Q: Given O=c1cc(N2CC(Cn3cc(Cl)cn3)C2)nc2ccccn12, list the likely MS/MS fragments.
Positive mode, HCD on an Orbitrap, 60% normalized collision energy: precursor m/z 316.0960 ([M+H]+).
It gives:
intense, > 30 %:
174.0661 145.0395 115.0056 107.0602 96.0442
moderate, 5–30 %:
214.0975 186.1025 169.0760 159.0551 155.0368 147.0916 121.0395 95.0602 92.0493 78.0337 70.0650
